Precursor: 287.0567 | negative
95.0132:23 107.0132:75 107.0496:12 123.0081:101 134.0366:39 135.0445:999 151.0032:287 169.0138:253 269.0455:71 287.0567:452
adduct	[M-H]-
formula	C15H12O6
fragments	151.0032 C7H3O4-; 135.0445 C8H7O2-; 123.0081 C6H3O3-
class	Phenylpropanoids and polyketides / Flavonoids
np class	Shikimates and Phenylpropanoids; Flavonoids; Flavanones
name	Isookanin
smiles	O=C1CC(c2ccc(O)c(O)c2)Oc2c1ccc(O)c2O
instrument	Orbitrap ID-X
collision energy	merged NCE 20/30/60
